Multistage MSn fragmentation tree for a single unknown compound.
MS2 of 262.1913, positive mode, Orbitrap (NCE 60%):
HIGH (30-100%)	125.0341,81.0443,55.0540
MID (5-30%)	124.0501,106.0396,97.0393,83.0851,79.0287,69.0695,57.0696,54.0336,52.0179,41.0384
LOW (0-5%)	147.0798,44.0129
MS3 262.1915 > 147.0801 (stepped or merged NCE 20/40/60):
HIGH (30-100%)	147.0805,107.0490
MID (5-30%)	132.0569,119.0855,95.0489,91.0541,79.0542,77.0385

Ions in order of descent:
C15H24N3O+ -(C5H13N3)-> C10H11O+
Fragmented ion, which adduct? [M+H]+
Molecular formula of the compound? C15H23N3O
Deduced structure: CC(CCC1CCCCC1)NC(=O)c1cccnn1
